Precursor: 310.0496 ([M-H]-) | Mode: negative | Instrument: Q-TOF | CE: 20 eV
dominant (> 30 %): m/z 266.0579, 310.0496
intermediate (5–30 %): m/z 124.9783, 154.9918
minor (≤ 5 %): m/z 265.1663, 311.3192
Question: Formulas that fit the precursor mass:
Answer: C14H14ClNO5 (+2.7 ppm), C8H14F4NO5P (+7.4 ppm), C7H14ClF4N5S (-8.3 ppm); 65 CHNOPSFCl formulas within 10 ppm
Question: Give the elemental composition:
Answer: C14H14ClNO5
Question: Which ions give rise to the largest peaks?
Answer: 266.0579 C13H13ClNO3-; 154.9918 C7H4ClO2-; 124.9783 C6H2ClO-
Question: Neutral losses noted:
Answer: CO2 (carbon dioxide) to 266.0579
Question: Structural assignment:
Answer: O=C(O)C1CCCN(C(=O)c2cc(Cl)c3c(c2)OCO3)C1
